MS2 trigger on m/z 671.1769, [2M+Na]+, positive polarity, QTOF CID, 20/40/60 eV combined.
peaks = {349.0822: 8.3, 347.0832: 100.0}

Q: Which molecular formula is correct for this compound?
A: C18H16N2O2S
